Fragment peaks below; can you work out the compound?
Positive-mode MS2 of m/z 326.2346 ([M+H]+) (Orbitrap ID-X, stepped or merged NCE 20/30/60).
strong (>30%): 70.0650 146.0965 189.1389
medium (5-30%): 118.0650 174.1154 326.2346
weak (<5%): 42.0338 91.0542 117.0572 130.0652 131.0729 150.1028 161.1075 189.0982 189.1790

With [M+H]+ as the ion type, we get M = 326.2346 - 1.0073 = 325.2273.
We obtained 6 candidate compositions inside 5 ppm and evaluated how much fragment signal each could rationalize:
C16H28FN5O -1.4 ppm, 99%
C19H27N5 +2.1 ppm, 99%
C18H32ClN3 -3.5 ppm, 25%
C11H31N7O2S +4.1 ppm, 23%
C13H29F2N5O2 -4.9 ppm, 23%
Equal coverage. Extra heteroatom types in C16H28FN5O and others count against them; C19H27N5 stands (+2.1 ppm, RDBE 9).
Reading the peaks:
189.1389 C12H17N2+, loss of C7H11N3
174.1154 C11H14N2+, loss of C8H14N3
150.1028 C8H12N3+, loss of C11H16N2
146.0965 C10H12N+, loss of C9H16N4
131.0729 C9H9N+, loss of C10H19N4
118.0650 C8H8N+, loss of C11H20N4
70.0650 C4H8N+, loss of C15H20N4
42.0338 C2H4N+, loss of C17H24N4
Best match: Dapiprazole (C19H27N5), SMILES Cc1ccccc1N1CCN(CCc2nnc3n2CCCC3)CC1
Remember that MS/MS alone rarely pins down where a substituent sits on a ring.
